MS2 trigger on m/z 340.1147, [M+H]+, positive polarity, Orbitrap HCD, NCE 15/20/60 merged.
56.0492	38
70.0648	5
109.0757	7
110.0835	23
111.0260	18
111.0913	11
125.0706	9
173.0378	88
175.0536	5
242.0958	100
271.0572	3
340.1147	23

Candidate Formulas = C15H21N3O2S2 (-0.3 ppm), C20H15F2NO2 (+1.0 ppm), C13H15F2N7S (-1.0 ppm), C12H19F2N3O4S (+2.9 ppm); 36 CHNOPSFCl formulas within 5 ppm
Formula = C15H21N3O2S2
Smiles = Cc1nn(C)c(C)c1S(=O)(=O)N(CCc1cccs1)C1CC1
